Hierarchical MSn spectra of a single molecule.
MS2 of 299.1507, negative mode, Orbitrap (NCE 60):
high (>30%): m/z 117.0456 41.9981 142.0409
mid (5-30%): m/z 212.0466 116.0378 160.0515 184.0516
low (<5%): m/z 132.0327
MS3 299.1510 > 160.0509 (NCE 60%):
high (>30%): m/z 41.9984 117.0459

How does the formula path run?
C16H19N4O2- -(C8H13NO)-> C8H6N3O-
1. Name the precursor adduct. [M-H]-
2. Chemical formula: C16H20N4O2
3. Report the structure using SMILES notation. CC(C)CC1C(=O)NCCN1C(=O)c1cc2cnccc2[nH]1
